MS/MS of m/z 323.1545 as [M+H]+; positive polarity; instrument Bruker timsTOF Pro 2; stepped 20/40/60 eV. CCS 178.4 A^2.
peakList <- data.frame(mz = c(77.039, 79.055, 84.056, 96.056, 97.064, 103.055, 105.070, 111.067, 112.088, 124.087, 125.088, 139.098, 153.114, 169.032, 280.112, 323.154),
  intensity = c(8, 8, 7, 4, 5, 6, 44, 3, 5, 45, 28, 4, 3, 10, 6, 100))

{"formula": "C15H22N4O2S", "smiles": "CCn1c(C)nnc1CN(C)S(=O)(=O)c1ccc(C)c(C)c1"}
